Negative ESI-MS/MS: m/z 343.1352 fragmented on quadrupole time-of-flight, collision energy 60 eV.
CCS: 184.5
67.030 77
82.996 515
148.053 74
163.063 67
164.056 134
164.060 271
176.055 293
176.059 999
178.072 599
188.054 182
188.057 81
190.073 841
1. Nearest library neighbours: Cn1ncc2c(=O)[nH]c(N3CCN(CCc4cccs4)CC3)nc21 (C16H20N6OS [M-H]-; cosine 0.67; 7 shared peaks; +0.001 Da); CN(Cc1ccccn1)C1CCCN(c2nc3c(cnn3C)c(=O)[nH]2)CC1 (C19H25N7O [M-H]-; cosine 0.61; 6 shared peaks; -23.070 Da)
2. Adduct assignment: [M-H]-
3. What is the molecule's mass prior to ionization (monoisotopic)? 344.1419
4. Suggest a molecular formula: C16H20N6OS
5. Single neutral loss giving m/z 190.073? C8H11NS
6. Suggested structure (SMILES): Cn1ncc2c(=O)[nH]c(N3CCCN(Cc4cccs4)CC3)nc21
